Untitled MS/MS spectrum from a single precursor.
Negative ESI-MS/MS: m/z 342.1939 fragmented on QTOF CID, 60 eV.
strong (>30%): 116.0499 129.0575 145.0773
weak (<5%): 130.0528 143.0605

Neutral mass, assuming [M-H]-: 342.1939 + 1.0073 = 343.2012 Da.
formula_candidates=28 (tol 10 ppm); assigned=C18H25N5O2; error=+1.0 ppm; rdbe=9
Peak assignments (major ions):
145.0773 C9H9N2-, loss of C9H15N3O2
143.0605 C9H7N2-, loss of C9H17N3O2
129.0575 C9H7N-, loss of C9H17N4O2
116.0499 C8H6N-, loss of C10H18N4O2
Fragment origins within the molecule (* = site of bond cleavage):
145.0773 *NCc1cc2ccccc2[nH]1
143.0605 *NCc1cc2ccccc2[nH]1
129.0575 *Cc1cc2ccccc2[nH]1
116.0499 *c1cc2ccccc2[nH]1
Compound: CNC(=O)CN1CCC(NC(=O)NCc2cc3ccccc3[nH]2)CC1; Formula: C18H25N5O2
